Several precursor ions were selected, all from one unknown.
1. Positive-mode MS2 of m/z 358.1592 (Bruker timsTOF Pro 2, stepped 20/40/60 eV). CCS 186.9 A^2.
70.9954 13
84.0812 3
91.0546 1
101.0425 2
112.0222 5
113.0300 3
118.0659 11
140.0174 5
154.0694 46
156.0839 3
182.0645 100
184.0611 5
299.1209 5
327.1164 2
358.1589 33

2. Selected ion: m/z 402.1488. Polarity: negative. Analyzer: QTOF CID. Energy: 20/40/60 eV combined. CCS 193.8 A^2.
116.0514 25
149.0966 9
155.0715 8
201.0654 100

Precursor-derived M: 357.1519 from 358.1592 as [M+H]+, 357.1506 from 402.1488 as [M+HCOO]-.
{"formula": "C19H23N3O2S", "fragments": "from the [M+HCOO]- precursor, 201.0654 C11H9N2O2-; 116.0514 C8H6N-", "smiles": "CNC(=O)C1Cc2ccccc2N1C(=O)c1sc(CC(C)C)nc1C", "name": "N-methyl-1-[4-methyl-2-(2-methylpropyl)-1,3-thiazole-5-carbonyl]-2,3-dihydro-1H-indole-2-carboxamide"}
